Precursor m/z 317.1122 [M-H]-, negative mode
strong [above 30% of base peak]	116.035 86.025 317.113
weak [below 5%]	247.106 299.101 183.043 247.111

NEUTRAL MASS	318.1191
CANDIDATE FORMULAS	C10H23ClN2O7 (+0.3 ppm), C14H17F3N2O3 (+1.1 ppm), C13H22ClF3O3 (-4.7 ppm), C15H24FO2PS (-7.5 ppm), C12H16F6N2O (+8.8 ppm); 56 CHNOPSFCl formulas within 10 ppm
FORMULA	C14H17F3N2O3
FRAGMENTS	247.106 C11H14F3N2O-; 116.035 C4H6NO3-; 86.025 C3H4NO2-
GROUPS	alcohol, urea, benzene ring, trifluoromethyl
SMILES	O=C(NC(CO)CO)NC1(C(F)(F)F)CCc2ccccc21
NAME	3-(1,3-dihydroxypropan-2-yl)-1-[1-(trifluoromethyl)-2,3-dihydro-1H-inden-1-yl]urea
INSTRUMENT	Bruker timsTOF Pro 2
COLLISION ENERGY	20 eV
CCS	177.2
